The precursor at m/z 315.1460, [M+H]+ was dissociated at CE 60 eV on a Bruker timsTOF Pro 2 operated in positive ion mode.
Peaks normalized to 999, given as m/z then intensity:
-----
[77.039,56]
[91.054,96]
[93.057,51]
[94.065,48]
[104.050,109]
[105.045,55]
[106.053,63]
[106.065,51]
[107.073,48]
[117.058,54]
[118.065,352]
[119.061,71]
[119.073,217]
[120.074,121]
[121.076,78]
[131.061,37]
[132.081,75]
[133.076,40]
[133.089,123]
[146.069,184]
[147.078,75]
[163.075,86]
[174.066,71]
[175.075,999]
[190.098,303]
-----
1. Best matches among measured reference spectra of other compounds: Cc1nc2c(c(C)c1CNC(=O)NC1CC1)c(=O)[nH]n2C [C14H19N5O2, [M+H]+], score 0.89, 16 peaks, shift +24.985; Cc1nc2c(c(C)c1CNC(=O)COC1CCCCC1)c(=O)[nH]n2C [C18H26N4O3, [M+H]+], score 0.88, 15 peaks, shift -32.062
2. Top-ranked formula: C16H18N4O3
3. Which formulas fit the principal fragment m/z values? 190.098 C10H12N3O+, 174.066 C9H8N3O+, 93.057 C6H7N+
4. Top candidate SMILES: O=C(Cc1ccco1)NCc1c(C)nc2c(c1C)c(=O)[nH]n2C
